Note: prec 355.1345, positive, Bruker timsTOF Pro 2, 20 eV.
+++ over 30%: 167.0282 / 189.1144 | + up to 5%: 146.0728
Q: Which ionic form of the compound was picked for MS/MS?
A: [M+H]+
Q: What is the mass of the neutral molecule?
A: 354.1263
Q: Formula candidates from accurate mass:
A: C17H18N6OS (+2.7 ppm), C15H20FN4O3P (+4.3 ppm), C15H21F3O6 (-5.1 ppm), C10H23N6O4PS (+9.4 ppm); 87 CHNOPSFCl formulas within 10 ppm
Q: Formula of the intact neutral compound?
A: C17H18N6OS
Q: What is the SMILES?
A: N#Cc1ccc(N2CCN(C(=O)Nc3nc(C4CC4)cs3)CC2)nc1
